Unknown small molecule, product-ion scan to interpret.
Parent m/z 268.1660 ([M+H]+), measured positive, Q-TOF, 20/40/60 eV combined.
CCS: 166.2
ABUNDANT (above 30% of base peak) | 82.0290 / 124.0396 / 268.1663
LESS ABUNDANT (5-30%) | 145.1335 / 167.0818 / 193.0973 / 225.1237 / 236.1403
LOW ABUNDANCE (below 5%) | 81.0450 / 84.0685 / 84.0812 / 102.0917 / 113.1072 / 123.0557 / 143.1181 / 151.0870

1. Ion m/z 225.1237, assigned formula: C11H17N2O3+
2. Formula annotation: C13H21N3O3
3. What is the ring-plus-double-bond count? 5
4. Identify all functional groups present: amide; methoxy; tertiary amine; piperazine
5. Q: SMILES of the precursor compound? COCCN1CCN(C(=O)c2c(C)noc2C)CC1
